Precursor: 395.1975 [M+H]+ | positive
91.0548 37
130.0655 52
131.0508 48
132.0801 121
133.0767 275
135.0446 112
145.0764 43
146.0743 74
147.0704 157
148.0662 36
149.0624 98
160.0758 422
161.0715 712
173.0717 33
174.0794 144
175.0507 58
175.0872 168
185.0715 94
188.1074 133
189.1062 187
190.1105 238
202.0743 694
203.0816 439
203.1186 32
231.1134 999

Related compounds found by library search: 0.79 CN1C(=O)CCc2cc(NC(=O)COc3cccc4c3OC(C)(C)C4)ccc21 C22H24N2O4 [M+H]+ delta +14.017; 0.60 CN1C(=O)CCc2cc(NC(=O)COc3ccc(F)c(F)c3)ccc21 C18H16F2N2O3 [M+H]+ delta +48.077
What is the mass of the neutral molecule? 394.1893
Formula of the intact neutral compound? C23H26N2O4
Detected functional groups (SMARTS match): amide; lactam; benzene ring
Putative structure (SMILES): CCN1C(=O)CCc2cc(NC(=O)COc3cccc4c3OC(C)(C)C4)ccc21
Known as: 2-[(2,2-dimethyl-2,3-dihydro-1-benzofuran-7-yl)oxy]-N-(1-ethyl-2-oxo-1,2,3,4-tetrahydroquinolin-6-yl)acetamide
Which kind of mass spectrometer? Bruker timsTOF Pro 2
Which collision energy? 60 eV
Collision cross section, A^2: 208.3
